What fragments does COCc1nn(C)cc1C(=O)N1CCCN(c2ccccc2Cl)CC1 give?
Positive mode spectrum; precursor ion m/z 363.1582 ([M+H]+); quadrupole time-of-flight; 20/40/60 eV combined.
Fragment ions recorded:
mz:123.0557 int:100.0 C6H7N2O+
mz:153.0662 int:54.4 C7H9N2O2+
mz:166.0978 int:3.6 C8H12N3O+
mz:207.0689 int:2.5 C11H12ClN2+
mz:208.0759 int:2.2
mz:331.1327 int:21.8 C17H20ClN4O+
mz:363.1587 int:7.6 C18H24ClN4O2+
CCS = 180.8
